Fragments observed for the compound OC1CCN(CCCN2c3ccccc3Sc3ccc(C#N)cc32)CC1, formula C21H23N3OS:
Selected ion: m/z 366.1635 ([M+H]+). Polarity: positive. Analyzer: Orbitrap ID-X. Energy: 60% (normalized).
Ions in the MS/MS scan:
**Big peaks, > 30 %** 44.0491 [C2H6N+]; 114.0907 [C6H12NO+]
**Mid-size peaks, 5–30 %** 70.0646 [C4H8N+]; 98.0958 [C6H12N+]; 142.1221 [C8H16NO+]; 205.0757 [C14H9N2+]; 237.0477 [C14H9N2S+]
**Small peaks, ≤ 5 %** 55.0538 [C4H7+]; 71.0486 [C4H7O+]; 96.0802 [C6H10N+]; 100.0751 [C5H10NO+]; 124.1114 [C8H14N+]
